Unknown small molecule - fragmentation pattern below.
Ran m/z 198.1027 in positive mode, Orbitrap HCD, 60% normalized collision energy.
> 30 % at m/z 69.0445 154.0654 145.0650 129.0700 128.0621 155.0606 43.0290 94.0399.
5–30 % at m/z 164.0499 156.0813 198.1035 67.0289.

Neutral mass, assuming [M+H]+: 198.1027 - 1.0073 = 197.0954 Da.
Note: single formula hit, C12H11N3, err +0.6 ppm, RDBE 9 (window 5 ppm).
Going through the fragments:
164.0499 C12H6N+, loss of H6N2
94.0399 C4H4N3+, loss of C8H8
Candidate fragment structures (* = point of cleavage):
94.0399 *c1ccnc(N)n1
Name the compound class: Styrenes
Candidate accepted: Nc1nccc(C=Cc2ccccc2)n1, C12H11N3.
